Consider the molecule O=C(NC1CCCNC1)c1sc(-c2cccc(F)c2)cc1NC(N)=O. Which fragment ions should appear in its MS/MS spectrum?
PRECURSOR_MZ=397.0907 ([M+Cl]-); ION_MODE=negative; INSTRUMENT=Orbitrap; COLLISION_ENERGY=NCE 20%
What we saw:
361.112 50 C17H18FN4O2S-
344.085 3
318.107 96 C16H17FN3OS-
192.030 2 C10H7FNS-
41.998 100 CNO-
